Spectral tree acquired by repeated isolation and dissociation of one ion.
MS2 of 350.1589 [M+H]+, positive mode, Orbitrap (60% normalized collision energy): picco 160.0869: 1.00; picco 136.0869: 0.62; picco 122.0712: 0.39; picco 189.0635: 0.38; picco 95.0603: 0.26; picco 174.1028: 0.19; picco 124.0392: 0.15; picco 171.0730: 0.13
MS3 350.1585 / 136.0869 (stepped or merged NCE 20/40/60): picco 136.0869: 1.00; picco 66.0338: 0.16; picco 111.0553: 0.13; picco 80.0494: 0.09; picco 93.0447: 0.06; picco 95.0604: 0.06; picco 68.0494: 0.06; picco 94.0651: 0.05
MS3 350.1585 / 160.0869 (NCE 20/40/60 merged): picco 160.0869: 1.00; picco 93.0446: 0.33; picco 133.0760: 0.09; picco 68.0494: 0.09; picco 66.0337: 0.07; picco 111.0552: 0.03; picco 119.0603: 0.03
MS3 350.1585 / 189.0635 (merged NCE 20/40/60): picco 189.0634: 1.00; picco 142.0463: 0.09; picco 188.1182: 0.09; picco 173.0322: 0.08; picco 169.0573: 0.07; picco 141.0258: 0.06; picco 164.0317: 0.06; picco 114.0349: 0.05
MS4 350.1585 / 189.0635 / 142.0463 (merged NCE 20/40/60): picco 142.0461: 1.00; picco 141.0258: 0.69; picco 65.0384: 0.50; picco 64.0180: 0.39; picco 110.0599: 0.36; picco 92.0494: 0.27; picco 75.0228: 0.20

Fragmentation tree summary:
C17H19F3N5+, minus C10H9F3N2 gives C7H10N3+
C17H19F3N5+, minus C8H9F3N2 gives C9H10N3+
C17H19F3N5+, minus C9H11N3 gives C8H8F3N2+, minus CH2FN gives C7H6F2N+
Deduce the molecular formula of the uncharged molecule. C17H18F3N5
Putative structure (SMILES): Cc1ccnc(N2CC3CN(c4ccc(C(F)(F)F)nc4)CC3C2)n1
